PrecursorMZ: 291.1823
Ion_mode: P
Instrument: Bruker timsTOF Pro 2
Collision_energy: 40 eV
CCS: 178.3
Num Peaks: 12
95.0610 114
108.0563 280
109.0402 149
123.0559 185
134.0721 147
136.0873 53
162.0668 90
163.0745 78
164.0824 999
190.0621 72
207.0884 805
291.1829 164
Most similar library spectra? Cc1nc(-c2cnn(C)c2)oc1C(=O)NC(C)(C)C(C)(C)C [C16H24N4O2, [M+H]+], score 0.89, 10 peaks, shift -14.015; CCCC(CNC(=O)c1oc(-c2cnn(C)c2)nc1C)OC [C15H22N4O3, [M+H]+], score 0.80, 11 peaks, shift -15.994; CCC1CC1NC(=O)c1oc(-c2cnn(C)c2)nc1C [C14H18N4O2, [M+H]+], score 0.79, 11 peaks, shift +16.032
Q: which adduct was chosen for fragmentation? [M+H]+
Formulas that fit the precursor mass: C15H22N4O2 (+2.6 ppm), C14H27ClN2O2 (-3.7 ppm), C10H22F4N4O (+7.1 ppm), C8H19FN10O (+7.9 ppm); 12 CHNOPSFCl formulas within 10 ppm
State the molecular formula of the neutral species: C15H22N4O2
Annotate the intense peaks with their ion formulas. 207.0884 C9H11N4O2+; 164.0824 C8H10N3O+; 123.0559 C6H7N2O+
Substructures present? amide, pyrazole
SMILES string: Cc1nc(-c2cnn(C)c2)oc1C(=O)NC(C)C(C)(C)C
